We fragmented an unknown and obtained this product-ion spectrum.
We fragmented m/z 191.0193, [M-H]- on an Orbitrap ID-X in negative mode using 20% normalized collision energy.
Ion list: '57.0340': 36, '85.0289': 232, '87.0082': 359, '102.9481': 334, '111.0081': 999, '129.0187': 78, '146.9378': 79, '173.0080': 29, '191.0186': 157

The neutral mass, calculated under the [M-H]- assumption, is 191.0193 + 1.0073 = 192.0266 Da.
Within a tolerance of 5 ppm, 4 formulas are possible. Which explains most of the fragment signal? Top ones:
C7H7ClF2N2 0.0 ppm, 0%
C6H8O7 -2.2 ppm, 81%
C7H9FO3S +4.9 ppm, 76%
Scoring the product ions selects C6H8O7 (mass error -2.2 ppm, RDBE 3).
What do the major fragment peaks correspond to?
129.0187 C5H5O4-, loss of CH2O3
111.0081 C5H3O3-, loss of CH4O4
87.0082 C3H3O3-, loss of C3H4O4
85.0289 C4H5O2-, loss of C2H2O5
57.0340 C3H5O-, loss of C3H2O6
Conclusion: citric acid, C6H8O7, O=C(O)CC(O)(CC(=O)O)C(=O)O.
To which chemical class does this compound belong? Tricarboxylic acids and derivatives
